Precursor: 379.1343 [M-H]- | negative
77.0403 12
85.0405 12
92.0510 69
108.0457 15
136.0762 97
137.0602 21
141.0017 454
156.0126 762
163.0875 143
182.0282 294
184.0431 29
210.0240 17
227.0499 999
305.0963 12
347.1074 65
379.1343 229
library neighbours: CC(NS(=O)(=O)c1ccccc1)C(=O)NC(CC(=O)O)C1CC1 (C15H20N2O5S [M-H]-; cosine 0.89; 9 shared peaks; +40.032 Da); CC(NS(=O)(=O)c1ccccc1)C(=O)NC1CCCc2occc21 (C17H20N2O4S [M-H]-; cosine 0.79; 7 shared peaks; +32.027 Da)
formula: C18H24N2O5S
smiles: COC(=O)C1C2CCC(C2)C1NC(=O)C(C)NS(=O)(=O)c1ccccc1
name: methyl (1RS,2SR,3RS,4SR)-3-[(2S)-2-benzenesulfonamidopropanamido]bicyclo[2.2.1]heptane-2-carboxylate
instrument: Bruker timsTOF Pro 2
collision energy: 40 eV
ccs: 187.5
